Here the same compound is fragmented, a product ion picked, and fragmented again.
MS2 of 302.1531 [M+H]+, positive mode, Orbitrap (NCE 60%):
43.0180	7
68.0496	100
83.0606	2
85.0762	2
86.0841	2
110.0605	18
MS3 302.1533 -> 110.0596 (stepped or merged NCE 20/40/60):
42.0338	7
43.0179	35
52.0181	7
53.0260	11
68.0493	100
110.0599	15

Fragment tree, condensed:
C13H24N3O3S+ -(C7H16N2O2S)-> C6H8NO+
formula: C13H23N3O3S
smiles: CCCS(=O)(=O)N1CCN(Cc2c(C)noc2C)CC1
